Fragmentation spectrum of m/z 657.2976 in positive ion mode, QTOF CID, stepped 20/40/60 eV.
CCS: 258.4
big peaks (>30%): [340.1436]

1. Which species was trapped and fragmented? [2M+Na]+
2. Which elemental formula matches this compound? C17H20FN3O2
